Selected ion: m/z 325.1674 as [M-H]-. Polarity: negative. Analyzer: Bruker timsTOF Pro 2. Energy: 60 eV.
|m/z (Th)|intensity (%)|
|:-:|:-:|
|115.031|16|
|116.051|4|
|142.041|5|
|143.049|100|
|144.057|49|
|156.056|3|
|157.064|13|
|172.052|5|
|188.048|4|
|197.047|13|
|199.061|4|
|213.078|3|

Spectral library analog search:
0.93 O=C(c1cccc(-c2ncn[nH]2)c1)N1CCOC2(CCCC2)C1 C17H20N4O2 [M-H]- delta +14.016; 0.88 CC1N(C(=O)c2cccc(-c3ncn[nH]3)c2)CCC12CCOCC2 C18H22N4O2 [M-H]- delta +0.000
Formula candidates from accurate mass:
C9H24FN8O2P (+0.9 ppm), C18H22N4O2 (+1.2 ppm), C10H26N6O4S (+3.2 ppm), C13H23ClN8 (+3.9 ppm); 34 CHNOPSFCl formulas within 10 ppm
What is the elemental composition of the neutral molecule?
C18H22N4O2
Annotated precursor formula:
C18H21N4O2-
Which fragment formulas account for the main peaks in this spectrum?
197.047 C10H5N4O-; 172.052 C9H6N3O-; 144.057 C8H6N3-; 143.049 C10H7O-; 142.041 C8H4N3-
Putative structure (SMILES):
C1CCCCC12CN(C(=O)c1cccc(-c3ncn[nH]3)c1)CCO2
